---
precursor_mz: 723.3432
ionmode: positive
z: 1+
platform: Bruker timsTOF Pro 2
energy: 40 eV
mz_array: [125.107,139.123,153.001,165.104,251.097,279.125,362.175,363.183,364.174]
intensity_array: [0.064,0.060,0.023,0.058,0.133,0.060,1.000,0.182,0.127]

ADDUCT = [2M+H]+
NEUTRAL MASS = 361.1669
FORMULA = C18H24ClN5O
FRAGMENTS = 279.125 C16H15N4O+
SMILES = C1CNCCC1n1nnc(C(=O)NC(C)(C)c2cccc(Cl)c2)c1C
NAME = N-[2-(3-chlorophenyl)propan-2-yl]-5-methyl-1-(piperidin-4-yl)-1H-1,2,3-triazole-4-carboxamide
